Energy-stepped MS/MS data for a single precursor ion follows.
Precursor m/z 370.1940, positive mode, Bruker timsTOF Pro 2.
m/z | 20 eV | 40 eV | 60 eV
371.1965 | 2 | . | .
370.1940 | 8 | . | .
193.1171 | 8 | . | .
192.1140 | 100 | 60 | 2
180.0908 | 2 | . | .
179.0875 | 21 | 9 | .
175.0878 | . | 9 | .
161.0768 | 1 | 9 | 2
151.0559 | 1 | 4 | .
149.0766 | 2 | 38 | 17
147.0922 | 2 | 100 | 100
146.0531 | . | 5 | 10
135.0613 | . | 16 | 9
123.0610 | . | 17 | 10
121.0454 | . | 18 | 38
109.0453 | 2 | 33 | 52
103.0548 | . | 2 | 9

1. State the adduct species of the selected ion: [M+H]+
2. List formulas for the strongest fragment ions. 179.0875 C11H12FO+, 149.0766 C10H10F+, 147.0922 C9H11N2+, 135.0613 C9H8F+, 123.0610 C8H8F+, 121.0454 C8H6F+, 109.0453 C7H6F+
3. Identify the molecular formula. C21H24FN3O2
4. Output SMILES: O=C(NC1(c2ccc(F)cc2)CCOCC1)c1cc(N2CCCC2)ccn1
